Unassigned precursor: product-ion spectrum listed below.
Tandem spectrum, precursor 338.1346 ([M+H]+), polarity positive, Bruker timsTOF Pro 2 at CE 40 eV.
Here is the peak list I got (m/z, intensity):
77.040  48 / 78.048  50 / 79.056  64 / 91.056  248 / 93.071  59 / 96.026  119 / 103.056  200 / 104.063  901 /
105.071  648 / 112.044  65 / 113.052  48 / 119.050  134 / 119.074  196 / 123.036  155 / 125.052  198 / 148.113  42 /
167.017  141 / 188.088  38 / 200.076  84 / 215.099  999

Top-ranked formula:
C16H20FN3O2S
Resolved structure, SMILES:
CC(C)NS(=O)(=O)Cc1ccc(CNc2ncccc2F)cc1
